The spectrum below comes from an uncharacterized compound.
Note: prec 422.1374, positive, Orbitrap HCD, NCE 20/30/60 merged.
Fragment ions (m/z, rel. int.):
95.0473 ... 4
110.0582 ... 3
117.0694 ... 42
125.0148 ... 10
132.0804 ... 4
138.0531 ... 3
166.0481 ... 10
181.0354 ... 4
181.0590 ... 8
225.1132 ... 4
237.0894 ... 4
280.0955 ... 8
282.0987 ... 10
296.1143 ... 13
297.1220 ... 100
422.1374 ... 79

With [M+H]+ as the ion type, we get M = 422.1374 - 1.0073 = 421.1301.
Of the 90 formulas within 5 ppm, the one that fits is C22H20ClN5O2 (-1.0 ppm, RDBE 15).
What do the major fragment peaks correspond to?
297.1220 C15H15N5O2+, loss of C7H6Cl
296.1143 C15H14N5O2+, loss of C7H7Cl
282.0987 C14H12N5O2+, loss of C8H9Cl
181.0590 C6H7N5O2+, loss of C16H14Cl
132.0804 C9H10N+, loss of C13H11ClN4O2
125.0148 C7H6Cl+, loss of C15H15N5O2; chlorobenzyl
117.0694 C9H9+, loss of C13H12ClN5O2
Formula C22H20ClN5O2 - structure Cn1c(=O)[nH]c(=O)c2c1nc(N1CCc3ccccc3C1)n2Cc1ccccc1Cl.
